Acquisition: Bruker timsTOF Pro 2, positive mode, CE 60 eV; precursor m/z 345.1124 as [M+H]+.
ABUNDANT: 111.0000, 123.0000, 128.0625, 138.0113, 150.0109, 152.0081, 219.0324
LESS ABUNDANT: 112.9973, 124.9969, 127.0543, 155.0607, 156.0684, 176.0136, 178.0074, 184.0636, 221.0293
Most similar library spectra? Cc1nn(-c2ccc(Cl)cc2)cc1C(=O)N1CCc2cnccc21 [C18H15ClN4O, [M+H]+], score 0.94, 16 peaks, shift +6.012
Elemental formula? C17H17ClN4O2
Substructure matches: amide; benzene ring; pyrazole; aryl chloride
Compound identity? 1-(4-chlorophenyl)-N-[(4,5-dimethyl-1,3-oxazol-2-yl)methyl]-3-methyl-1H-pyrazole-4-carboxamide
SMILES: Cc1nn(-c2ccc(Cl)cc2)cc1C(=O)NCc1nc(C)c(C)o1
